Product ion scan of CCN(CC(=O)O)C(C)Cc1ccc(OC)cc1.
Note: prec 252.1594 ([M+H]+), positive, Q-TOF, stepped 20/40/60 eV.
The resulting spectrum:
{77.038 [0.09] [C6H5+] 78.046 [0.07] [C6H6+] 91.054 [0.30] [C7H7+] 106.041 [0.02] [C7H6O+] 115.054 [0.02] [C9H7+] 119.050 [0.02] [C8H7O+] 121.065 [1.00] [C8H9O+] 134.073 [0.03] [C9H10O+] 149.097 [0.78] [C10H13O+]}
